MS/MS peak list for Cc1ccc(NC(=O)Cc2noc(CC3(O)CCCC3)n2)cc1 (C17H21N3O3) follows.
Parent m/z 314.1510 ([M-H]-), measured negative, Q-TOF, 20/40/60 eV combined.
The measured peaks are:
(314.152, 313), (230.093, 208), (189.066, 30), (188.083, 999), (131.061, 47), (106.067, 268).
Collision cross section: 179.6
